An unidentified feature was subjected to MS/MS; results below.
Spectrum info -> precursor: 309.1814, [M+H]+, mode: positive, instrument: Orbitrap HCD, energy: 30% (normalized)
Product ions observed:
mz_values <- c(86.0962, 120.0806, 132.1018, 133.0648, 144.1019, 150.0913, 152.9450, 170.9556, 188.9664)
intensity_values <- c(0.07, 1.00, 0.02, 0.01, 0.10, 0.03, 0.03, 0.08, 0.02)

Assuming [M+H]+, subtracting the adduct gives 309.1814 - 1.0073 = 308.1741 Da for the neutral.
The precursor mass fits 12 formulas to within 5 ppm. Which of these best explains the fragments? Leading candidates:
C9H24N8O2S -0.6 ppm, 13%
C16H24N2O4 +1.7 ppm, 90%
C17H20N6 -2.7 ppm, 78%
C16H24N2O4 accounts for m/z 144.1019 as C7H14NO2+, something the runner-up C17H20N6 cannot do.
Consensus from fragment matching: C16H24N2O4 (+1.7 ppm error, RDBE 6).
With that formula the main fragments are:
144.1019 C7H14NO2+, loss of C9H11NO2
120.0806 C8H10N+, loss of C8H15NO4
86.0962 C5H12N+, loss of C11H13NO4; leucine/isoleucine immonium
Candidate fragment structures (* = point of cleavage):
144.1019 *C(CC(C)C)NC(=O)C(*)O
120.0806 *C(N)Cc1ccccc1
86.0962 *NC(*)CC(C)C
Natural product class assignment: Amino acids and Peptides > Small peptides
Identification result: Bestatin (C16H24N2O4) with SMILES CC(C)CC(NC(=O)C(O)C(N)Cc1ccccc1)C(=O)O.
